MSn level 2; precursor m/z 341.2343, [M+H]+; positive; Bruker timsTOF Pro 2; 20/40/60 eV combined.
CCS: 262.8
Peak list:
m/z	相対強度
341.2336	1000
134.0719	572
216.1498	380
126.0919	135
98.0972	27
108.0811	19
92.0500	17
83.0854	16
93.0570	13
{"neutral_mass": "340.2263", "formula": "C20H28N4O", "fragments": "216.1498 C13H18N3+, 134.0719 C7H8N3+, 126.0919 C7H12NO+", "name": "(2S,4S)-N-(1-cyclohexyl-1H-1,3-benzodiazol-2-yl)-2-methylpiperidine-4-carboxamide", "smiles": "CC1CC(C(=O)Nc2nc3ccccc3n2C2CCCCC2)CCN1"}
